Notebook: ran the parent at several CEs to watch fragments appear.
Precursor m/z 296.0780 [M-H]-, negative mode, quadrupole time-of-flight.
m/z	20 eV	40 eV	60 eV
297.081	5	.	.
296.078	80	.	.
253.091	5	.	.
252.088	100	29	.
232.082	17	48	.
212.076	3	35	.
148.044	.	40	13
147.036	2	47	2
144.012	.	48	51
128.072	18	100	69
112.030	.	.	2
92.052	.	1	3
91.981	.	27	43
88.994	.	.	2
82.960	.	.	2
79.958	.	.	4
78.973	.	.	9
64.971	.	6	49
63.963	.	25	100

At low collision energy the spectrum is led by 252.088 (C10H16F2NO2S-); at high energy, 63.963 (O2S-) takes over.
Q: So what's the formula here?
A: C11H17F2NO4S
Q: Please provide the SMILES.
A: O=C(O)C1CCCN(S(=O)(=O)CC2CC(F)(F)C2)C1
Q: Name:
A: 1-[(3,3-difluorocyclobutyl)methanesulfonyl]piperidine-3-carboxylic acid
